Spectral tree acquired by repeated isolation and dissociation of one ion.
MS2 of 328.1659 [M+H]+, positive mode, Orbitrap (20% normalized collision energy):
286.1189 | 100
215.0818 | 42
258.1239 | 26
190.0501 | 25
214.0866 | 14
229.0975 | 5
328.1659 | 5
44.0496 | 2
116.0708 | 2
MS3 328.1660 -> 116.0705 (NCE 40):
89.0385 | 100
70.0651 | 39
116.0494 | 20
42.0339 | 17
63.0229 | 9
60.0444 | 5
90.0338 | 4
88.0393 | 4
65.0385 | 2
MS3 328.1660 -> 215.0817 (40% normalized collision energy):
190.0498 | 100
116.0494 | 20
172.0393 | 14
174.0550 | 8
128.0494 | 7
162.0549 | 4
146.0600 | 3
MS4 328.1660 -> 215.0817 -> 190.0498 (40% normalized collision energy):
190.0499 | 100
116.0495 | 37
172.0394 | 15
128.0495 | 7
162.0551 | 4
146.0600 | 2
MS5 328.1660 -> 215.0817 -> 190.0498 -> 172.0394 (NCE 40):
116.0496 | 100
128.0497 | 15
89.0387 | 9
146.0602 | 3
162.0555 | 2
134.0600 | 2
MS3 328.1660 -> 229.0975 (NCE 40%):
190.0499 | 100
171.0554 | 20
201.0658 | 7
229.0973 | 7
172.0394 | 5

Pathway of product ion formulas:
C18H22N3O3+ -(C6H11NO)-> C12H11N2O2+
C18H22N3O3+ -(C5H9NO)-> C13H13N2O2+
formula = C18H21N3O3
smiles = c12ccccc1cc(C(=O)N1CCCNC(=O)C1)c(OCCC)n2
